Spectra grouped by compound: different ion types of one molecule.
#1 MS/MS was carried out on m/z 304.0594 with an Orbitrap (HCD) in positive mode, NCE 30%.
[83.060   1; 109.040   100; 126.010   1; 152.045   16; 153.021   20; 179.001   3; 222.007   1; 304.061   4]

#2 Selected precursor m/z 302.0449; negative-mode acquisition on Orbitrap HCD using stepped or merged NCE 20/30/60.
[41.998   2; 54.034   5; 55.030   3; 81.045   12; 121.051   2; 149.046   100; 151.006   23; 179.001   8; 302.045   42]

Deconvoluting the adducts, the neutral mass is 303.0521 from 304.0594 as [M+H]+; 303.0522 from 302.0449 as [M-H]-.
Question: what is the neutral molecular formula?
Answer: C13H10ClN5O2
Question: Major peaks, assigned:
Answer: from the [M+H]+ precursor, 153.021 C7H6ClN2+; 109.040 C5H5N2O+
Question: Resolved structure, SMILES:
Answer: c1(-c2ccccc2Cl)nnc(NC(=O)c2ccnn2C)o1
